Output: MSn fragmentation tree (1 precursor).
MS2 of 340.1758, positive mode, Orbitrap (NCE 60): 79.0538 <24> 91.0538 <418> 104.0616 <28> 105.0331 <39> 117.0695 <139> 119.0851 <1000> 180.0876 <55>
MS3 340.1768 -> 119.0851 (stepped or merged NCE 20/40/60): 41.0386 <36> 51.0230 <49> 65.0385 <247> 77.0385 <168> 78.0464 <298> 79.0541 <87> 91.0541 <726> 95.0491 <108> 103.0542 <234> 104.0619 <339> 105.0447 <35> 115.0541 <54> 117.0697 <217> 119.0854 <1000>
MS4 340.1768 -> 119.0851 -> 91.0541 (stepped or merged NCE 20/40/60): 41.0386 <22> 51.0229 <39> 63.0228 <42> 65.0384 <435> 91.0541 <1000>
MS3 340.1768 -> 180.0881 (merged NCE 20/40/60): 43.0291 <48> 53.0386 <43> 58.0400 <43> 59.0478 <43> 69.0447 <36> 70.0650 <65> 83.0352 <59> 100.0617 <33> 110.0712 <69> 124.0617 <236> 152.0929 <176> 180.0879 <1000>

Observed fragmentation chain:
C18H22N5O2+ -(C9H11N5O2)-> C9H11+ -(C2H4)-> C7H7+
C18H22N5O2+ -(C11H12O)-> C7H10N5O+
adduct	[M+H]+
formula	C18H21N5O2
smiles	CCc1ccc(CN(C(C)=O)c2nc3nc(C)c(C)c(=O)n3[nH]2)cc1
name	N-{5,6-DIMETHYL-7-OXO-4H,7H-[1,2,4]TRIAZOLO[1,5-A]PYRIMIDIN-2-YL}-N-[(4-ETHYLPHENYL)METHYL]ACETAMIDE
